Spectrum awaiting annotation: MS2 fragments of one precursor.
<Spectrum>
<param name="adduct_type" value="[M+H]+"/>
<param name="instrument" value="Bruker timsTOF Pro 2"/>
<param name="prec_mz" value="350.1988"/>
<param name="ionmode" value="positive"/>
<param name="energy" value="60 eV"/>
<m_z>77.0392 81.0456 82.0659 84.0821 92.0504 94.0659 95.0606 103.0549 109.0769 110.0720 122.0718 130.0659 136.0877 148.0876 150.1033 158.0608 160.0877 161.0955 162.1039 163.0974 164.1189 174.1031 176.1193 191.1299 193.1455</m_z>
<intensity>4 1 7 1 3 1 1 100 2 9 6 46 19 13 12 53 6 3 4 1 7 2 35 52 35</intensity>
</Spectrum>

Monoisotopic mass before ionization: 349.1903. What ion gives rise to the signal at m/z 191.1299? C10H15N4+. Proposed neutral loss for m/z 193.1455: C10H7NO. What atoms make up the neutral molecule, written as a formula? C20H23N5O. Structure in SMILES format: Cc1ccc2cc(C(=O)N3CCC(c4n[nH]c(C5CC5)n4)CC3)[nH]c2c1.
